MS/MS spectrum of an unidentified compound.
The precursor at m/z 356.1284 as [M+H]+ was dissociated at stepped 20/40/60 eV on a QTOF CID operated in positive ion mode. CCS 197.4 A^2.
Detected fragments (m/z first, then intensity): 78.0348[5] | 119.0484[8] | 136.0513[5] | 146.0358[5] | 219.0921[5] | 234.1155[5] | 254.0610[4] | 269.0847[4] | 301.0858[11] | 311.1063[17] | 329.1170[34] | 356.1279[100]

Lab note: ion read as [M+H]+, so M = 356.1284 - 1.0073 = 355.1211 Da.
Taking C18H18ClN5O from the 79 candidates at 10 ppm (+3.2 ppm error, RDBE 12).
Reading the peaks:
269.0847 C16H14ClN2+, loss of C2H5N3O
234.1155 C16H14N2+, loss of C2H5ClN3O
78.0348 C5H4N+, loss of C13H15ClN4O
Everything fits CCc1ccc(Cl)c(CC)c1NC(=O)c1ccnc(-n2cncn2)c1, a C18H18ClN5O molecule.
